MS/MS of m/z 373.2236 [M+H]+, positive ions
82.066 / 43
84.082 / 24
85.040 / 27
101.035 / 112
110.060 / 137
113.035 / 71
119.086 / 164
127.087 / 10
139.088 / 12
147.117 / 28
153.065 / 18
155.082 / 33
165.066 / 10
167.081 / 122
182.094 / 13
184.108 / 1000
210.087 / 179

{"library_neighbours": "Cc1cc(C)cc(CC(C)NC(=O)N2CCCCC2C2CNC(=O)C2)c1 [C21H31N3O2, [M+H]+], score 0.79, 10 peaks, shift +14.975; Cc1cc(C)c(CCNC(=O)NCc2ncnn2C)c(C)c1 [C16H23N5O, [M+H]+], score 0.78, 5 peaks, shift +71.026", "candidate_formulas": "C20H28N4O3 (+0.5 ppm), C12H32N6O5S (+2.2 ppm), C18H33N2O4P (-4.0 ppm); 47 CHNOPSFCl formulas within 10 ppm", "formula": "C20H28N4O3", "fragments": "210.087 C9H12N3O3+, 184.108 C8H14N3O2+, 119.086 C9H11+", "smiles": "Cc1cc(C)cc(CC(C)NC(=O)N2CCC(CN3C(=O)CNC3=O)C2)c1", "instrument": "Bruker timsTOF Pro 2", "collision_energy": "40 eV", "ccs": "184.6"}
